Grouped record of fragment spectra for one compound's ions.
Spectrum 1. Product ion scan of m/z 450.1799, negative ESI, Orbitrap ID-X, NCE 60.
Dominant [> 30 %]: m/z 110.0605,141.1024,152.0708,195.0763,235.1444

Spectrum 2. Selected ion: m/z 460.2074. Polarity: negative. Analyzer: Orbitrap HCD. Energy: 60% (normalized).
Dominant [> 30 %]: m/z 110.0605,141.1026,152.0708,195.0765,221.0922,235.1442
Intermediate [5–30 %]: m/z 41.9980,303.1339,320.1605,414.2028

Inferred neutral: 415.2105 from 450.1799 as [M+Cl]-; 415.2092 from 460.2074 as [M+HCOO]-
Formula: C22H29N3O5
Fragments: from the [M+Cl]- precursor, 235.1444 C13H19N2O2-; 110.0605 C6H8NO-
Smiles: COC(=O)c1c(C)[nH]c(C(=O)N2CCC(CC(=O)NCc3ccc(C)o3)CC2)c1C
